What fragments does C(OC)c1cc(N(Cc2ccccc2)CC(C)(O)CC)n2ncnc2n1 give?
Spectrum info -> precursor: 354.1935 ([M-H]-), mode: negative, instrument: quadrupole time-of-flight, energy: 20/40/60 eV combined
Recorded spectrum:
Peak m/z: 132.0449 133.0526 148.0391 163.0629 236.0945 267.1128 268.1206 354.1935
Abundance: 7 6 4 100 5 4 5 13
Collision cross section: 188.9
